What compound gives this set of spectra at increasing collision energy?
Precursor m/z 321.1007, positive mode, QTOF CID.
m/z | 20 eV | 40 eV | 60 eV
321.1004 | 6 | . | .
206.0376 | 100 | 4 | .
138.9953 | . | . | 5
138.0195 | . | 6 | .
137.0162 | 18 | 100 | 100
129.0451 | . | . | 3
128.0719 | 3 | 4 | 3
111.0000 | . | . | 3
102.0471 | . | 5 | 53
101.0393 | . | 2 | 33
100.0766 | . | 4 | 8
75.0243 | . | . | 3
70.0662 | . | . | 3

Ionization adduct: [M+H]+. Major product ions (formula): 206.0376 C11H9ClNO+. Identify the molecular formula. C16H17ClN2O3. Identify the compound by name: (2R)-1-{[5-(4-chlorophenyl)-4-methyl-1,3-oxazol-2-yl]methyl}pyrrolidine-2-carboxylic acid. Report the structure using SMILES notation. Cc1nc(CN2CCCC2C(=O)O)oc1-c1ccc(Cl)cc1.
